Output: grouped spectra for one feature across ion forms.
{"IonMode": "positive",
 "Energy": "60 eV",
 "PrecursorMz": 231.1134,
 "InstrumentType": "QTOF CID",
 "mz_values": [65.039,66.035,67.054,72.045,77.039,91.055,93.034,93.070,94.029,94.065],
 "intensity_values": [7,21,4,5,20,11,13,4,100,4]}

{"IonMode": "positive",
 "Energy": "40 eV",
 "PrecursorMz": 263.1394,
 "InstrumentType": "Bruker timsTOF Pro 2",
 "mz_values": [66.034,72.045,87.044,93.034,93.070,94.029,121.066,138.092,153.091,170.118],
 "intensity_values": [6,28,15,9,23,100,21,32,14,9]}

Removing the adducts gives 262.1323 from 231.1134 as [M+H-CH3OH]+, 262.1321 from 263.1394 as [M+H]+.
Formula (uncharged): C14H18N2O3. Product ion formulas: from the [M+H]+ precursor, 138.092 C8H12NO+, 121.066 C8H9O+, 94.029 C5H4NO+, 93.070 C7H9+, 72.045 C3H6NO+. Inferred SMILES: COC(=O)C1C2CCC(C2)C1NC(=O)c1ccc[nH]1.
